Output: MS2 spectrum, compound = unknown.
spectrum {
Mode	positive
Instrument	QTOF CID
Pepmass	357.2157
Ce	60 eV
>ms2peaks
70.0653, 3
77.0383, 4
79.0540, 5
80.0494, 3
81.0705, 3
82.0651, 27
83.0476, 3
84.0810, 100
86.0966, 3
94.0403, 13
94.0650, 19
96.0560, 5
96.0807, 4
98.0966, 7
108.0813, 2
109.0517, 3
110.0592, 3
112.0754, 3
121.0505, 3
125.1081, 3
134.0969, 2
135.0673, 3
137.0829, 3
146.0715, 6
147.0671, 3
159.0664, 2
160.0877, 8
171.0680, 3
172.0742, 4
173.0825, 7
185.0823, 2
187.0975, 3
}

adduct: [M+H]+
formula: C17H24N8O
smiles: C1CCN(C)C(=O)C1N1CC2CN(c3nccn4nnnc34)CC2(C)C1
